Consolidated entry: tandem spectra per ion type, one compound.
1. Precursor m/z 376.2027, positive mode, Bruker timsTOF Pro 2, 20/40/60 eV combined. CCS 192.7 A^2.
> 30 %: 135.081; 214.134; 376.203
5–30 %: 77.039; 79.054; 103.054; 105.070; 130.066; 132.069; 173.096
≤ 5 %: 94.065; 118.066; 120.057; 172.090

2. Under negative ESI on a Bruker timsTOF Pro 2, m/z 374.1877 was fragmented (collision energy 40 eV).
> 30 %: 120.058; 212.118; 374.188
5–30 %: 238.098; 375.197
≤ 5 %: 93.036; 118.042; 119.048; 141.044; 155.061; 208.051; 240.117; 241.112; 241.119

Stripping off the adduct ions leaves 375.1954 from 376.2027 as [M+H]+; 375.1950 from 374.1877 as [M-H]-.
formula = C23H25N3O2
fragments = from the [M+H]+ precursor, 214.134 C13H16N3+, 135.081 C9H11O+, 130.066 C9H8N+, 105.070 C8H9+, 103.054 C8H7+
smiles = COc1ccc(C(C)C(=O)Nc2c(C)c(C3CC3)nn2-c2ccccc2)cc1
name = N-(3-cyclopropyl-4-methyl-1-phenyl-1H-pyrazol-5-yl)-2-(4-methoxyphenyl)propanamide
